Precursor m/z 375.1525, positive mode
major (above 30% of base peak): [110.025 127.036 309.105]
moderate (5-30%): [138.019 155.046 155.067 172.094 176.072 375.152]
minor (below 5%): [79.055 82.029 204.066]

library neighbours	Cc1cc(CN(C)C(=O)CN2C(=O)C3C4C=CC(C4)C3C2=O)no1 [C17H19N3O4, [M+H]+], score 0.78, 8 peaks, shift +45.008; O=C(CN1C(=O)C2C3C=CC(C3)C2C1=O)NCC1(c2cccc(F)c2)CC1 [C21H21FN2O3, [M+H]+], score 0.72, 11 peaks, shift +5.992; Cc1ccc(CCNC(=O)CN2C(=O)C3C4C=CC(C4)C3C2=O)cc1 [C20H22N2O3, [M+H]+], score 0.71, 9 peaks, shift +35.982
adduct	[M+H]+
formula	C20H20F2N2O3
smiles	C(=O)(CN1C(=O)C2C3C=CC(C3)C2C1=O)NC(C)Cc1c(F)cccc1F
instrument	Bruker timsTOF Pro 2
collision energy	20/40/60 eV combined
ccs	181.8
